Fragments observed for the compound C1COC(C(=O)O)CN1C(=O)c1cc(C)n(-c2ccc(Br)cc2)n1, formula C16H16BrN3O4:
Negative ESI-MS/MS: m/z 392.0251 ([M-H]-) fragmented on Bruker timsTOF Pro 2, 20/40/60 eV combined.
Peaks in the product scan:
Faint (<5%) at m/z 158.0835.
Moderate (5-30%) at m/z 304.0105	234.9890.
Intense (>30%) at m/z 392.0247	193.9605	78.9184.
Ion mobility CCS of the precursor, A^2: 184.2
